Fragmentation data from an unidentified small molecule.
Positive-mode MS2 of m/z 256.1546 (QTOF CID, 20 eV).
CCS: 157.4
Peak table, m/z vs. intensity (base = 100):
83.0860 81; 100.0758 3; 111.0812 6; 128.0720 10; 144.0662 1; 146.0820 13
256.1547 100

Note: [M+H]+ assumed; M = 256.1546 - 1.0073 = 255.1473 Da.
Accurate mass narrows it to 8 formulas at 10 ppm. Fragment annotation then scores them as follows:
C13H21NO4 +1.0 ppm, 100%
C11H23F2NOS +1.9 ppm, 74%
C7H22N5O3P +5.1 ppm, 85%
C11H18FN5O -8.7 ppm, 79%
Since C13H21NO4 explains more fragment intensity than any rival, it was chosen (+1.0 ppm, RDBE 4).
Product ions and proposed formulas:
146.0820 C6H12NO3+, loss of C7H10O
128.0720 C6H10NO2+, loss of C7H12O2
111.0812 C7H11O+, loss of C6H11NO3
100.0758 C5H10NO+, loss of C8H12O3
83.0860 C6H11+, loss of C7H11NO4
Substructure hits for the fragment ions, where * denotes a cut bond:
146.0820 *N1CCC(O)(C(=O)O)CC1
111.0812 *C(=O)C1(C)CCCC1
100.0758 *N1CCC(*)(O)CC1
83.0860 *C1(C)CCCC1
Spectrum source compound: CC1(C(=O)N2CCC(O)(C(=O)O)CC2)CCCC1, C13H21NO4.
